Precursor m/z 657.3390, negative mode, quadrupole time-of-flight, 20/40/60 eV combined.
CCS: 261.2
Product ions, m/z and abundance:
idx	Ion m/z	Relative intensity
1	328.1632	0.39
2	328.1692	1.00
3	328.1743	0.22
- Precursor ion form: [2M-H]-
- Best-fit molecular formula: C18H23N3O3
- DBE: 9
